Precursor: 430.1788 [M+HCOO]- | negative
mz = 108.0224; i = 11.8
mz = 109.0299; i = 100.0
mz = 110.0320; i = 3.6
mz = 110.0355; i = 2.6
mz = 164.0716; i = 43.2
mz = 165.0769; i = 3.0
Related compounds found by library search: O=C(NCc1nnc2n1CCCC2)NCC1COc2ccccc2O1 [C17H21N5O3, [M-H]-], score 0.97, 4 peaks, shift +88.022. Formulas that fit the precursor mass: C21H24FN3O3 (+1.1 ppm), C20H29ClFNO3 (-3.6 ppm), C29H23N (-6.4 ppm), C18H34Cl2FNS (+8.5 ppm); 75 CHNOPSFCl formulas within 10 ppm. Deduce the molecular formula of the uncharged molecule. C21H24FN3O3. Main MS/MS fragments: 164.0716 C9H10NO2-, 109.0299 C6H5O2-. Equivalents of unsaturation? 11. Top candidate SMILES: O=C(NCC1COc2ccccc2O1)NC1CCN(c2ccc(F)cc2)CC1. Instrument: Bruker timsTOF Pro 2. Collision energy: 40 eV. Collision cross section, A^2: 211.6.
